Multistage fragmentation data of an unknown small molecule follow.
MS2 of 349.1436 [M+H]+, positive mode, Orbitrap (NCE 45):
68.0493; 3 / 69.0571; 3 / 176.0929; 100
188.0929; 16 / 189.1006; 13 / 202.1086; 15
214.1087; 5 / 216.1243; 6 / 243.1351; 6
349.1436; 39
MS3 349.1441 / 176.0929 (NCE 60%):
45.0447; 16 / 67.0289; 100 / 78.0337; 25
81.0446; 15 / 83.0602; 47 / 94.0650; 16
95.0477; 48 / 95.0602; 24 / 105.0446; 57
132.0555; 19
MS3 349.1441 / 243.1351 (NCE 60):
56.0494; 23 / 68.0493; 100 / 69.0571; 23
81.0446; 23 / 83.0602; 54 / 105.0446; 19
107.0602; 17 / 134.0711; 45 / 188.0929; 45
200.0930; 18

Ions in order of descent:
C15H21N6O2S+, minus C7H11NO2S gives C8H10N5+
C15H21N6O2S+, minus C3H6O2S gives C12H15N6+
Formula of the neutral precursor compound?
C15H20N6O2S
Output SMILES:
Cc1cnn(-c2cc(N3CCN(S(=O)(=O)C4CC4)CC3)ncn2)c1
